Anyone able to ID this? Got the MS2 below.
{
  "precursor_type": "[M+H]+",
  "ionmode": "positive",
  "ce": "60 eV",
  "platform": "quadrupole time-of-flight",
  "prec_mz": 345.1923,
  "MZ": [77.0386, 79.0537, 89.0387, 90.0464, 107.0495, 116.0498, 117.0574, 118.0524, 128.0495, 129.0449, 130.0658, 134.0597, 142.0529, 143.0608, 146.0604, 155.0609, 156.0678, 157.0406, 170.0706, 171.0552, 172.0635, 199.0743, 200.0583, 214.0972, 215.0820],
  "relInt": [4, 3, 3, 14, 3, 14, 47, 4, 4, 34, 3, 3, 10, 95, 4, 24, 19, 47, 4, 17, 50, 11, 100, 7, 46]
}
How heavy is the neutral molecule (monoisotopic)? 344.1848
Any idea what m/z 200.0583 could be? C11H8N2O2+
Which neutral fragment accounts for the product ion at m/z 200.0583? C7H17N2O
What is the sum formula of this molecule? C18H24N4O3
Unsaturation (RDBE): 9
Substructures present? amide, alcohol, methoxy, tertiary amine, benzene ring, piperazine, pyrazole
Compound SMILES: COc1ccc(C)cc1-n1ccc(C(=O)N2CCN(CCO)CC2)n1
Name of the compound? 2-{4-[1-(2-methoxy-5-methylphenyl)-1H-pyrazole-3-carbonyl]piperazin-1-yl}ethan-1-ol
